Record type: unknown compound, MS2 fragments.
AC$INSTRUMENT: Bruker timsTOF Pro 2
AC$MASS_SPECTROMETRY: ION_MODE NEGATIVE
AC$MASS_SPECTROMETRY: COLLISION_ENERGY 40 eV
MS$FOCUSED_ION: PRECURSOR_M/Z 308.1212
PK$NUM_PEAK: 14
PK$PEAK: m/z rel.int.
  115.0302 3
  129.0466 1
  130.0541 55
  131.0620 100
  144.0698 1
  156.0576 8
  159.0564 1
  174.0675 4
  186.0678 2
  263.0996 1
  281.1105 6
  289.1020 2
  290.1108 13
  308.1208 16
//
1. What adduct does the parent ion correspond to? [M-H]-
2. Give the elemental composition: C18H16FN3O
3. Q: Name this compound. N-[(1R,2S)-2-(4-fluorophenyl)cyclopropyl]-2-methyl-1H-1,3-benzodiazole-4-carboxamide
4. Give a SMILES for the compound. Cc1nc2c(C(=O)NC3CC3c3ccc(F)cc3)cccc2[nH]1
